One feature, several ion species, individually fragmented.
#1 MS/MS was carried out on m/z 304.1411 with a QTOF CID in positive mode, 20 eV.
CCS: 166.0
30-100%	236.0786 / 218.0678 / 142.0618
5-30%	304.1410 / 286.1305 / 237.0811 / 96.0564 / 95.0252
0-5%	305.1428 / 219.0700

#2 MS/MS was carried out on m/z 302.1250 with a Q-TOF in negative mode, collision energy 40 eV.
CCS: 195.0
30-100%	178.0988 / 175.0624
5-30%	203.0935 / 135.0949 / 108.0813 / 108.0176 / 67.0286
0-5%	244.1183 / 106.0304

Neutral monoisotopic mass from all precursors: 303.1338 from 304.1411 as [M+H]+, 303.1323 from 302.1250 as [M-H]-.
FORMULA: C14H17N5O3
FRAGMENTS: from the [M-H]- precursor, 244.1183 C12H14N5O-; 178.0988 C9H12N3O-; 175.0624 C8H7N4O-; 106.0304 C6H4NO-; 67.0286 C3H3N2-
NAME: 2-{3-[1-(cyclobutylmethyl)-1H-pyrazole-5-amido]-1H-pyrazol-1-yl}acetic acid
SMILES: O=C(O)Cn1ccc(NC(=O)c2ccnn2CC2CCC2)n1
